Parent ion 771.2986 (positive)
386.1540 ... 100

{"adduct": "[2M+H]+", "formula": "C20H23N3O3S", "precursor_ion": "C40H47N6O6S2+", "rdbe": "11", "instrument": "Bruker timsTOF Pro 2", "collision_energy": "20 eV", "ccs": "270.6"}
